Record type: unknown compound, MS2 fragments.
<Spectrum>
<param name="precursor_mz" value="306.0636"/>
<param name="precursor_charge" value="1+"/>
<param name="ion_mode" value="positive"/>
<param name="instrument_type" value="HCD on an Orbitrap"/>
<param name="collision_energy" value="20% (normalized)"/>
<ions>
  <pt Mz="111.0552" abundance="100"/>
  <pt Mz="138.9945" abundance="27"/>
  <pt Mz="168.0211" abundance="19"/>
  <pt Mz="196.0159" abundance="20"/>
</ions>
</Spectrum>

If [M+H]+ is correct, the neutral compound is 306.0636 - 1.0073 = 305.0563 Da.
formula_candidates=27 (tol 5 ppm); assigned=C14H12ClN3O3; error=-1.3 ppm; rdbe=10
Taking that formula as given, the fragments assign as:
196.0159 C9H7ClNO2+, loss of C5H6N2O
168.0211 C8H7ClNO+, loss of C6H6N2O2
138.9945 C7H4ClO+, loss of C7H9N3O2
111.0552 C5H7N2O+, loss of C9H6ClNO2
Assign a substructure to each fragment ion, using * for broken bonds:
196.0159 *C(=O)CNC(=O)c1ccc(Cl)cc1
168.0211 *CNC(=O)c1ccc(Cl)cc1
138.9945 *C(=O)c1ccc(Cl)cc1
111.0552 *NN=Cc1ccoc1
Hence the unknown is O=C(CNC(=O)c1ccc(Cl)cc1)NN=Cc1ccoc1, corresponding to C14H12ClN3O3.
Stereochemistry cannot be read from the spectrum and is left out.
